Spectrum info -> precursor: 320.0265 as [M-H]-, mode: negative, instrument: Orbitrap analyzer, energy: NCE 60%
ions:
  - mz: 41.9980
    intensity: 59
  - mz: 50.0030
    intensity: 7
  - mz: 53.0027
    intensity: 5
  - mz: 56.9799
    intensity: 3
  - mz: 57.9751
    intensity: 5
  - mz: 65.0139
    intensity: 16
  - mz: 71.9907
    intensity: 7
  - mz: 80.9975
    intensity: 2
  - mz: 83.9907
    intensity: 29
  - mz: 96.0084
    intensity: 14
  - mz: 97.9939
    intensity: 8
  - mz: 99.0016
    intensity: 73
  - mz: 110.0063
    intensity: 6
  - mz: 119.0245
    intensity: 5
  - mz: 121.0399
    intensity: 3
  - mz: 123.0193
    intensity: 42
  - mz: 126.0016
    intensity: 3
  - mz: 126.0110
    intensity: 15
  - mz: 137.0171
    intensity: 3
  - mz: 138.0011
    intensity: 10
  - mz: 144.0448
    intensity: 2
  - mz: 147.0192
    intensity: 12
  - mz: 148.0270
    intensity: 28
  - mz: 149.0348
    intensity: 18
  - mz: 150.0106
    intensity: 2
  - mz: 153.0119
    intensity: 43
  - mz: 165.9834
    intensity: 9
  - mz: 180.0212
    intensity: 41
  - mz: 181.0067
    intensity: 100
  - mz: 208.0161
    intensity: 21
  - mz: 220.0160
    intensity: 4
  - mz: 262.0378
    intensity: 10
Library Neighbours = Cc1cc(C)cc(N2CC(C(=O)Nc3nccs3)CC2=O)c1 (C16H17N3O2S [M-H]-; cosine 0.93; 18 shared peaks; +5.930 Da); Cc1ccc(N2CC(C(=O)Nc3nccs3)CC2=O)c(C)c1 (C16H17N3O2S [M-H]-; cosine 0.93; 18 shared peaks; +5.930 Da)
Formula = C14H12ClN3O2S
Smiles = O=C(Nc1nccs1)C1CC(=O)N(c2cccc(Cl)c2)C1
